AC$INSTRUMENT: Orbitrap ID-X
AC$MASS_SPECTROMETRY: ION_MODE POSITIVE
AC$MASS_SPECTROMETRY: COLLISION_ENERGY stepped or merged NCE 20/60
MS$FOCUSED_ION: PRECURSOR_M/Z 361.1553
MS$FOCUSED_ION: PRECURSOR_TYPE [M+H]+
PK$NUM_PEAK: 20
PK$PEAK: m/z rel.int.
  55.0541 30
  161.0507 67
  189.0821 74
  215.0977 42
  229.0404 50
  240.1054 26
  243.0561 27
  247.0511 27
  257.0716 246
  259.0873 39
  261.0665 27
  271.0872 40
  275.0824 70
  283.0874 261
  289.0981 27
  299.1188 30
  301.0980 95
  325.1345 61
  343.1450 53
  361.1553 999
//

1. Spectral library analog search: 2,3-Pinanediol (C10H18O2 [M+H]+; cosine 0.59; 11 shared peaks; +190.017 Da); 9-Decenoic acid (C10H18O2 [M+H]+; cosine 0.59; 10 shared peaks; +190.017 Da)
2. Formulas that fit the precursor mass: C11H25FN4O6S (+0.4 ppm), C19H21FN2O4 (-1.4 ppm), C13H29ClN2O5S (-1.5 ppm), C14H21F5N2O3 (+2.2 ppm), C16H21N6O2P (+4.6 ppm); 43 CHNOPSFCl formulas within 5 ppm
3. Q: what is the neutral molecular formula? C19H21FN2O4
4. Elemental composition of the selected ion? C19H22FN2O4+
5. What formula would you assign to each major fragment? 343.1450 C19H20FN2O3+; 325.1345 C19H18FN2O2+; 301.0980 C16H14FN2O3+; 283.0874 C16H12FN2O2+; 275.0824 C14H12FN2O3+; 257.0716 C14H10FN2O2+; 229.0404 C12H6FN2O2+; 215.0977 C13H12FN2+
6. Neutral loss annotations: H2O (water) to 343.1450, H4O2 (two waters) to 325.1345
7. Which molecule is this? nadifloxacin
8. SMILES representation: CC1CCc2c(N3CCC(O)CC3)c(F)cc3c(=O)c(C(=O)O)cn1c23
